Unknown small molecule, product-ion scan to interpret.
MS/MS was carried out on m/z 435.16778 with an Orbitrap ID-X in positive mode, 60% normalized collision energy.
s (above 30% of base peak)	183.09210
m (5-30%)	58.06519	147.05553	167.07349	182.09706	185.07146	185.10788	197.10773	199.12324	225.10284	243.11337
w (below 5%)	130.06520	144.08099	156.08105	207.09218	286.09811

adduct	[M+H]+
formula	C23H22N4O5
smiles	CC1(C)NC2N(C1=O)c1ccccc1C2(O)CC(C(=O)O)n1cnc2ccccc2c1=O
name	Tryptoquivaline Q
